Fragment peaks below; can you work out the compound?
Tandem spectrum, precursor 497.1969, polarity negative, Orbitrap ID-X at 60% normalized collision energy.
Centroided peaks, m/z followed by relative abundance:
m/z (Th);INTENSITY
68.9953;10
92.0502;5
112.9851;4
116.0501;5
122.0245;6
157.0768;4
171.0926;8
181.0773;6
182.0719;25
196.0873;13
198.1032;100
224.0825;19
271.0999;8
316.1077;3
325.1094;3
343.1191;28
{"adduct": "[M-H]-", "formula": "C32H26N4O2", "smiles": "Cc1nc2c([nH]1)CCN(C(=O)c1ccc(NC(=O)c3ccccc3-c3ccccc3)cc1)c1ccccc1-2", "name": "Conivaptan"}
